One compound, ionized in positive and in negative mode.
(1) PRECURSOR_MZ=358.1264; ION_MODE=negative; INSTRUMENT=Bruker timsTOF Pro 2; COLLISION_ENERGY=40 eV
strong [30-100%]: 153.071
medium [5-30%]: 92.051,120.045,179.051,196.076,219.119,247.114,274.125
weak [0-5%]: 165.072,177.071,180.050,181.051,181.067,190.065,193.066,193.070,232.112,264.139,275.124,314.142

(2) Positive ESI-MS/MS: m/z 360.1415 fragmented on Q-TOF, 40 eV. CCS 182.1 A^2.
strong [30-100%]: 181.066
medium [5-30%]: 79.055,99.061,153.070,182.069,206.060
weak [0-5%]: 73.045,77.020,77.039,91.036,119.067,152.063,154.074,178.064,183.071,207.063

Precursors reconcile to 359.1337 from 358.1264 as [M-H]-, 359.1342 from 360.1415 as [M+H]+.
- Give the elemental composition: C20H19F2NO3
- Assign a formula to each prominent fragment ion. from the [M+H]+ precursor, 206.060 C14H8NO+; 153.070 C12H9+; 99.061 C6H8F+; 79.055 C6H7+; 77.020 C3H3F2+
- Suggested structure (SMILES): CC1(C)C(CNC(=O)c2ccccc2-c2ccccc2C(=O)O)C1(F)F
- Substance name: 2'-{[(2,2-difluoro-3,3-dimethylcyclopropyl)methyl]carbamoyl}-[1,1'-biphenyl]-2-carboxylic acid
